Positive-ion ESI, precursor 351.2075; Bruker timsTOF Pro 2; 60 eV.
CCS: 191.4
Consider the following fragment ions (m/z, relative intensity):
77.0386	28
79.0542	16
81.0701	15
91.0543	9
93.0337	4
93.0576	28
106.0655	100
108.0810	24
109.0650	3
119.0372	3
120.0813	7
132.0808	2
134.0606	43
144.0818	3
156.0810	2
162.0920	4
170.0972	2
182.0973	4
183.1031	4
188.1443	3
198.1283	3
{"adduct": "[M+H]+", "formula": "C22H26N2O2", "rdbe": "11", "name": "N1,N4-dimethyl-N1,N4-diphenylcyclohexane-1,4-dicarboxamide", "smiles": "CN(C(=O)C1CCC(C(=O)N(C)c2ccccc2)CC1)c1ccccc1"}
